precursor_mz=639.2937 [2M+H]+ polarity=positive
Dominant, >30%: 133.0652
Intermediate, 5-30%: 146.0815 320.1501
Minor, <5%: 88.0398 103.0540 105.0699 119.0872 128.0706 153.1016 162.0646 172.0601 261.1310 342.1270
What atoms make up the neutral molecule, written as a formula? C17H21NO5. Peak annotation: 320.1501 C17H22NO5+, 146.0815 C6H12NO3+, 133.0652 C9H9O+. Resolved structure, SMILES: O=C(O)CC1CN(C(=O)CC2OCCc3ccccc32)CCO1. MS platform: Bruker timsTOF Pro 2. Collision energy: 60 eV. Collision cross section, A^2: 239.9.
